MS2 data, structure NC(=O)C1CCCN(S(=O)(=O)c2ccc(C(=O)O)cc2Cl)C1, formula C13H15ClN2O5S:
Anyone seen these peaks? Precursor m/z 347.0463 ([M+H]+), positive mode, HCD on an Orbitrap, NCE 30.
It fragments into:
m/z,Relative
302.0248,1.000
247.9777,0.359
218.9513,0.144
83.0727,0.070
82.0648,0.040
147.0438,0.039
182.9955,0.025
